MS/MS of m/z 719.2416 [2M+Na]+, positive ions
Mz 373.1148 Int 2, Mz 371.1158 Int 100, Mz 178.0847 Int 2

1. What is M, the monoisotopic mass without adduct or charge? 348.1256
2. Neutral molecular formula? C16H20N4O3S
3. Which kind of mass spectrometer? Bruker timsTOF Pro 2
4. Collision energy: 20/40/60 eV combined
5. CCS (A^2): 262.3
